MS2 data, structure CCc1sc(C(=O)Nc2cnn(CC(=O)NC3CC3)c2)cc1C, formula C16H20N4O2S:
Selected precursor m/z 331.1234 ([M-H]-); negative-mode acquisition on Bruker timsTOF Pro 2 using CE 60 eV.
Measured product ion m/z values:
   ProductMz          int
-------------------------
    125.0430         1000
    123.0273           46
    110.0198          298
    109.0127           54
    108.0208          768
    107.0126          216
     80.9807          105
     70.9964          173
CCS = 190.1
